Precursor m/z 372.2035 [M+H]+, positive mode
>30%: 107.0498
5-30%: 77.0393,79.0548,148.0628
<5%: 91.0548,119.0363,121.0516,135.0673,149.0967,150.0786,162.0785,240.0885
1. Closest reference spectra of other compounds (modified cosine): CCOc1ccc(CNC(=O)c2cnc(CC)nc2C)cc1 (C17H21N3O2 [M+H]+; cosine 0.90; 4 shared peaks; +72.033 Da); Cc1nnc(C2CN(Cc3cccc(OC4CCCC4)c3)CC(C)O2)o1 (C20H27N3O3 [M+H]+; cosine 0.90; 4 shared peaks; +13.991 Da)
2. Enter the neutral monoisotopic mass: 371.1957
3. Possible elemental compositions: C19H25N5O3 (+1.3 ppm), C11H30ClN9OS (-5.5 ppm), C16H31F2NO4S (+5.5 ppm), C19H30FNO3S (+8.6 ppm); 50 CHNOPSFCl formulas within 10 ppm
4. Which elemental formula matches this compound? C19H25N5O3
5. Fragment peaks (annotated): 107.0498 C7H7O+, 79.0548 C6H7+, 77.0393 C6H5+
6. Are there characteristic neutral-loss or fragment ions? 77.0393 = phenyl
7. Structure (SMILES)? CC(C)Oc1cccc(CN(C)c2ncnc3c2ncn3C(CO)CO)c1
8. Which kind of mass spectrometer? Bruker timsTOF Pro 2
9. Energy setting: 60 eV
10. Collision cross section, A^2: 194.7
